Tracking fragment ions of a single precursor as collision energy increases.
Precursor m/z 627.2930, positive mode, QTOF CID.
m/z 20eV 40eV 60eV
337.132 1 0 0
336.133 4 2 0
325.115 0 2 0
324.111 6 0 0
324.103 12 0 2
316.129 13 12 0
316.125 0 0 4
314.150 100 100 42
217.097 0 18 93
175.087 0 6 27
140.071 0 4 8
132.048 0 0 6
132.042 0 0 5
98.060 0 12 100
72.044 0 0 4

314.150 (C17H20N3O3+) is most intense at low collision energy but is overtaken by 98.060 (C5H8NO+) at high collision energy.
Selected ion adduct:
[2M+H]+
MS2 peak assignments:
314.150 C17H20N3O3+; 217.097 C12H13N2O2+; 175.087 C10H11N2O+; 98.060 C5H8NO+
Suggest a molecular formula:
C17H19N3O3
Molecular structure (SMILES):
C1(CC(=O)N2CC(Oc3ccc(C#N)cc3)C2)CCCC(=O)N1
